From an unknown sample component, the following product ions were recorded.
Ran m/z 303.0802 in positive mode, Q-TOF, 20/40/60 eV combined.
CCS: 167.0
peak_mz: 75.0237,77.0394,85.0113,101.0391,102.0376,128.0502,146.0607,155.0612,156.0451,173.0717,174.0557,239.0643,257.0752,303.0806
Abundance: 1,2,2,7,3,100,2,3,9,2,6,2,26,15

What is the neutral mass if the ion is [M+H]+? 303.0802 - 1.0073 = 302.0729 Da.
Mass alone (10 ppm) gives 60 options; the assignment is C15H14N2O3S, error +1.4 ppm, RDBE 10.
Observed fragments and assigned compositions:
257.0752 C14H13N2OS+, loss of formic acid (or H2O + CO) (CH2O2)
156.0451 C10H6NO+, loss of C5H9NO2S
155.0612 C10H7N2+, loss of C5H8O3S
128.0502 C9H6N+, loss of C6H9NO3S
Pretty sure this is O=C(NC1(C(=O)O)CCSC1)c1nccc2ccccc12 - formula checks out as C15H14N2O3S.
Stereo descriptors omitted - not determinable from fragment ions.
